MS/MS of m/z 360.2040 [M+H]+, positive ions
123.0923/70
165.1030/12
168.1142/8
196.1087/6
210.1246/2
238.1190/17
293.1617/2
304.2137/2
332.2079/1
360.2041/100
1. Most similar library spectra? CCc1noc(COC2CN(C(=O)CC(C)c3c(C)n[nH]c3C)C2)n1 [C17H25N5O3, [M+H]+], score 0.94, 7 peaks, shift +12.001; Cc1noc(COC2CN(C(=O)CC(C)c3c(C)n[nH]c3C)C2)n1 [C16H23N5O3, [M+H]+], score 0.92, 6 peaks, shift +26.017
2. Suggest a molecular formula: C18H25N5O3
3. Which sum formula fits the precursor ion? C18H26N5O3+
4. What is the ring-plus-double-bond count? 9
5. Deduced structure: C(C(=O)N1CC(OCc2nc(C3CC3)no2)C1)C(C)c1c(C)n[nH]c1C
6. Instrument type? Bruker timsTOF Pro 2
7. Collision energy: 20 eV
8. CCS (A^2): 182.0
